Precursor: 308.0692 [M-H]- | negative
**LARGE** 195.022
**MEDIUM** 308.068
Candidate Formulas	C15H16ClNO4 (-1.0 ppm), C7H18Cl2FN5O3 (-1.9 ppm), C14H8FN7O (-3.1 ppm); 57 CHNOPSFCl formulas within 10 ppm
Formula	C15H16ClNO4
Smiles	C1OCCN(C(=O)C2CC2c2ccccc2Cl)C1C(=O)O
Instrument	Bruker timsTOF Pro 2
Collision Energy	20 eV
Ccs	180.0
